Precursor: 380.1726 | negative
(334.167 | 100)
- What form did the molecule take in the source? [M+HCOO]-
- Composition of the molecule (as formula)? C19H21N5O
- Precursor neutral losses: CH2O2 (formic acid from the adduct) to 334.167
- Structural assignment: CC(C)(C)C(NC(=O)c1ccnc(-n2cncn2)c1)c1ccccc1
- Instrument: Orbitrap ID-X
- CE: NCE 15%
